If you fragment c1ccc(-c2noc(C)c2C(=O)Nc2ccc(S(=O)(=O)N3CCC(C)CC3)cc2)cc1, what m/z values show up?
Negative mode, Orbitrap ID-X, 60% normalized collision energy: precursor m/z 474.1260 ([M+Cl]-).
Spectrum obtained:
82.0292:409 107.0369:255 115.0421:44 116.0499:266 122.0240:59 149.0963:42 155.0037:999 158.0602:505 200.0583:42 253.1006:548 276.0893:336 279.0787:42
